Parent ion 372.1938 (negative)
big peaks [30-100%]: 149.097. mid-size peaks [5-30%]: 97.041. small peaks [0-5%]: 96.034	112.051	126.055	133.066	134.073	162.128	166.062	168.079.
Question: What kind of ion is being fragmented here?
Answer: [M-H]-
Question: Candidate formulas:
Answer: C20H27N3O4 (+2.5 ppm), C12H32ClN7O2S (-4.3 ppm), C17H31N3O4S (-6.6 ppm), C10H31N9O2S2 (-8.4 ppm); 53 CHNOPSFCl formulas within 10 ppm
Question: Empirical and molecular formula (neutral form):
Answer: C20H27N3O4
Question: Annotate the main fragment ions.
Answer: 168.079 C7H10N3O2-, 166.062 C7H8N3O2-, 149.097 C10H13O-, 97.041 C4H5N2O-
Question: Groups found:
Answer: amide; benzene ring
Question: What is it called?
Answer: 2-(4-tert-butylphenoxy)-N-methyl-N-{[(5-methyl-1,2-oxazol-3-yl)carbamoyl]methyl}propanamide
Question: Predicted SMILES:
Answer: CC(C)(C)c1ccc(OC(C)C(=O)N(C)CC(=O)Nc2cc(C)on2)cc1
Question: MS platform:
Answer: Bruker timsTOF Pro 2
Question: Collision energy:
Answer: 40 eV
Question: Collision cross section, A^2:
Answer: 198.9
